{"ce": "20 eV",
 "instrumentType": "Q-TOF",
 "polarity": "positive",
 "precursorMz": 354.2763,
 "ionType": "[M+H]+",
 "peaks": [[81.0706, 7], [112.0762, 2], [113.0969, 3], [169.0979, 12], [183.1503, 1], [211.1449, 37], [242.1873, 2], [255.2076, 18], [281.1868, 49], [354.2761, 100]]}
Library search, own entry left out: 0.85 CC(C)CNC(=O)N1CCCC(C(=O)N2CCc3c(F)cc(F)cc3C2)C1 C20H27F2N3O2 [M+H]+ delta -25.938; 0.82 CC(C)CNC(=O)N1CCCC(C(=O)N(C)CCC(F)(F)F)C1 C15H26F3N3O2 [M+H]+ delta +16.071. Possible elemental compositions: C19H35N3O3 (+3.3 ppm), C14H33F2N7O (-6.9 ppm), C19H38ClF2N (+8.3 ppm); 13 CHNOPSFCl formulas within 10 ppm. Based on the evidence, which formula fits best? C19H35N3O3. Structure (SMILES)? COC1CCC(N(C)C(=O)C2CCCN(C(=O)NCC(C)C)C2)CC1.
